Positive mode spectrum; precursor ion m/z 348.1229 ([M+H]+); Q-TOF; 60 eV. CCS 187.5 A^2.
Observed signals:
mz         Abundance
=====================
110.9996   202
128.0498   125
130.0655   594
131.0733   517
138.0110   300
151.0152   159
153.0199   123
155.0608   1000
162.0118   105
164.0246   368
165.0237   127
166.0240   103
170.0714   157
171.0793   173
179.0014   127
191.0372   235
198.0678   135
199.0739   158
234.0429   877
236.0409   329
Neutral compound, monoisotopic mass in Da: 347.1149. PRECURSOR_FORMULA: C16H19ClN5O2+. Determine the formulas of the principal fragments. 234.0429 C11H9ClN3O+; 191.0372 C10H8ClN2+; 170.0714 C10H8N3+; 155.0608 C10H7N2+; 110.9996 C6H4Cl+. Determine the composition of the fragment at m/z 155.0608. C10H7N2+. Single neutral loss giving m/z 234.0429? C5H10N2O. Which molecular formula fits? C16H18ClN5O2. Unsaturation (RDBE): 10. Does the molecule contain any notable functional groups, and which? lactam; urea; benzene ring; pyrazole; aryl chloride. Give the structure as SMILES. CCN1CN(C(=O)Nc2nn(-c3ccccc3Cl)cc2C)CC1=O.
